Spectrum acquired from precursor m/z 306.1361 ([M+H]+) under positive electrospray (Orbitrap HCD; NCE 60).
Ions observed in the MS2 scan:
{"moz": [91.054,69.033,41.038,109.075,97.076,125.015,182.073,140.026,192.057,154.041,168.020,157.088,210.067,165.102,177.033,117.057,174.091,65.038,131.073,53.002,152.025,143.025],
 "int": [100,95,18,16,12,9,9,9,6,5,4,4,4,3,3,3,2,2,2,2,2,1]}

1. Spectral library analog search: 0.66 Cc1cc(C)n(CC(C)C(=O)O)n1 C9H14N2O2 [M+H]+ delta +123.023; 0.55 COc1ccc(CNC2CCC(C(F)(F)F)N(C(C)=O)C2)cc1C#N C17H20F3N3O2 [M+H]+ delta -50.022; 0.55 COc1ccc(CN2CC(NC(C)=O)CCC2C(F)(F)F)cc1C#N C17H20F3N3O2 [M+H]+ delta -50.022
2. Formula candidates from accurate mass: C14H16FN5O2 (+0.1 ppm), C11H20ClF4N3 (+2.1 ppm), C16H20ClN3O (-2.2 ppm), C13H23NO5S (-2.9 ppm), C9H17ClFN9 (+2.9 ppm); 14 CHNOPSFCl formulas within 5 ppm
3. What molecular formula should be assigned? C16H20ClN3O
4. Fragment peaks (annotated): 91.054 C7H7+, 69.033 C4H5O+, 41.038 C3H5+
5. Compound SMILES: Cc1cc(C)n(CC(C)C(=O)Nc2cc(Cl)ccc2C)n1
